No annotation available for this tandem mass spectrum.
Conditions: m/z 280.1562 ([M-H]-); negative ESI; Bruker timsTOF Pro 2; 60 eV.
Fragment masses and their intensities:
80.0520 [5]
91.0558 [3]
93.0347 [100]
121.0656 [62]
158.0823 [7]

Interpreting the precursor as [M-H]- gives M = 280.1562 + 1.0073, i.e. 281.1635 Da.
Candidate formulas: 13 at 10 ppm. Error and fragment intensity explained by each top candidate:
C16H19N5 -2.0 ppm, 96%
C15H23NO4 +2.7 ppm, 100%
C13H20FN5O -6.1 ppm, 96%
C15H24ClN3 -8.5 ppm, 96%
Checked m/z 158.0823 again - fits C7H12NO3- under C15H23NO4, nothing fits under C16H19N5.
On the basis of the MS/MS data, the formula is C15H23NO4 (+2.7 ppm; 5 rings and double bonds).
Product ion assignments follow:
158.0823 C7H12NO3-, loss of C8H10O
121.0656 C8H9O-, loss of C7H13NO3
93.0347 C6H5O-, loss of C9H17NO3
91.0558 C7H7-, loss of C8H15NO4
80.0520 C5H6N-, loss of C10H16O4
The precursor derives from 1-[2-(cyclohex-1-en-1-yl)acetyl]-2-(methoxymethyl)pyrrolidine-2-carboxylic acid (C15H23NO4), SMILES COCC1(C(=O)O)CCCN1C(=O)CC1=CCCCC1.
